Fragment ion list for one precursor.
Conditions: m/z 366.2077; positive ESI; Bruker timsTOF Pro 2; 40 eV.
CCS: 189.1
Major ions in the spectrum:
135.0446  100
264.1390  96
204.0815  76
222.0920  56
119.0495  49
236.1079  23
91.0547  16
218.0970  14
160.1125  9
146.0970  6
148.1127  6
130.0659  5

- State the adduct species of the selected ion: [M+H]+
- Computed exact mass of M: 365.1991
- Precursor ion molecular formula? C23H28NO3+
- Assigned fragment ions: 264.1390 C18H18NO+; 204.0815 C15H10N+; 135.0446 C8H7O2+
- formula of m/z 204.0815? C15H10N+
- Which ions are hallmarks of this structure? 91.0547 = benzyl/tropylium
- Which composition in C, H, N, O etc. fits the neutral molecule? C23H27NO3
- Rings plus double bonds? 11
- functional_groups: amide; benzene ring
- Structure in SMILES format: CC1CCN(C(=O)c2ccccc2COC2CCOCC2)c2ccccc21
